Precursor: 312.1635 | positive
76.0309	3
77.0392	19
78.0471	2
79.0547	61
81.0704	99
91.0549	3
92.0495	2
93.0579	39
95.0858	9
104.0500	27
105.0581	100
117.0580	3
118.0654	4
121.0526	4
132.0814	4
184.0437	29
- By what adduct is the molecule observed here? [M+H]+
- What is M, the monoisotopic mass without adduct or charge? 311.1555
- Possible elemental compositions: C9H25N7OS2 (+0.1 ppm), C16H25NO3S (+2.3 ppm), C14H27F2NS2 (+3.0 ppm), C17H18FN5 (+5.1 ppm), C9H19F6N5 (+5.7 ppm); 23 CHNOPSFCl formulas within 10 ppm
- From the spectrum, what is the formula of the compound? C16H25NO3S
- Elucidated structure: CS(=O)(=O)c1ccc(NCCCC2CCCCC2O)cc1
- MS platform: Bruker timsTOF Pro 2
- Collision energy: 60 eV
- CCS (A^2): 182.9
